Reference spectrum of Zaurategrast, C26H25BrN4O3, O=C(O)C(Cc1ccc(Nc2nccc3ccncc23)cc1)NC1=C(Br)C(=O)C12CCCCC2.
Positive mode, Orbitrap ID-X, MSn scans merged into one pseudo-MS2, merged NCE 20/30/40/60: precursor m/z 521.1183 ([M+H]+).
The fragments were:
#m/z | intensité | attribution
55.018 | 4 | C3H3O+
67.054 | 5 | C5H7+
79.054 | 7 | C6H7+
81.069 | 4 | C6H9+
95.085 | 10 | C7H11+
105.069 | 4 | C8H9+
119.073 | 4 | C8H9N+
123.080 | 16 | C8H11O+
220.087 | 6 | C14H10N3+
233.095 | 11 | 
234.103 | 100 | C15H12N3+
235.110 | 8 | 
246.103 | 14 | C16H12N3+
248.118 | 24 | C16H14N3+
263.129 | 20 | C16H15N4+
264.113 | 4 | C16H14N3O+
369.207 | 5 | C24H25N4+
397.202 | 6 | C25H25N4O+
413.197 | 25 | C25H25N4O2+
521.118 | 11 | C26H26BrN4O3+
